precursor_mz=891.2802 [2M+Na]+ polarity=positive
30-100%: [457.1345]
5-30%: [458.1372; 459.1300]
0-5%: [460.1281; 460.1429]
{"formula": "C20H26N4O3S2", "instrument": "Bruker timsTOF Pro 2", "collision_energy": "20 eV", "ccs": "282.3"}
